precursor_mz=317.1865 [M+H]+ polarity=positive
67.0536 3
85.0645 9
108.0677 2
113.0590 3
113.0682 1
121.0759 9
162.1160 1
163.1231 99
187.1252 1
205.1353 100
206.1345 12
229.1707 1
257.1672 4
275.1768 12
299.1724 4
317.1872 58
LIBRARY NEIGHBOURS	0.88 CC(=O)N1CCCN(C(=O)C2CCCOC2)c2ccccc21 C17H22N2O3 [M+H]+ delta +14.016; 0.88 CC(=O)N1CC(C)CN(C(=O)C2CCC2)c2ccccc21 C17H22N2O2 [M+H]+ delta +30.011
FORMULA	C18H24N2O3
FRAGMENTS	275.1768 C16H23N2O2+; 205.1353 C12H17N2O+; 163.1231 C10H15N2+
RDBE	8
SMILES	CC(=O)N1CC(C)CN(C(=O)C2CCCOC2)c2ccccc21
INSTRUMENT	Bruker timsTOF Pro 2
COLLISION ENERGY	stepped 20/40 eV
CCS	168.6
